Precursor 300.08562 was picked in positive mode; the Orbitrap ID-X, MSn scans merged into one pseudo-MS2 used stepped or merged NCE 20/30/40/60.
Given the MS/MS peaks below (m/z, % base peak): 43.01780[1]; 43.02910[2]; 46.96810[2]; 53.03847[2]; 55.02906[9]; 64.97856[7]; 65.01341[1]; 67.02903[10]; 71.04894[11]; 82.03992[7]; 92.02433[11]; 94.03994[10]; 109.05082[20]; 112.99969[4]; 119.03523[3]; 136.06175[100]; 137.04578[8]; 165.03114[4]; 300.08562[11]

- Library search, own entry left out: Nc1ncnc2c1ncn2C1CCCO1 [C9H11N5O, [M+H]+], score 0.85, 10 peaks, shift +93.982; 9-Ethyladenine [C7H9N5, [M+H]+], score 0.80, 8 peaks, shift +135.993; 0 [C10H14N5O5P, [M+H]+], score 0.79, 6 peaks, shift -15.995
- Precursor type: [M+H]+
- Which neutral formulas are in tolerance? C10H14N5O4P (0.0 ppm), C17H14FNOS (+1.1 ppm), C14H15F2NO2S (-2.7 ppm), C8H15ClFN5O4 (-4.4 ppm); 21 CHNOPSFCl formulas within 5 ppm
- Identify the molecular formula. C10H14N5O4P
- Which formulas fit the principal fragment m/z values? 165.03114 C5H10O4P+, 136.06175 C5H6N5+, 112.99969 CH6O4P+, 71.04894 C4H7O+, 64.97856 H2O2P+
- Compound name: Besifovir
- Give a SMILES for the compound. Nc1ncc2ncn(CC3(OCP(=O)(O)O)CC3)c2n1
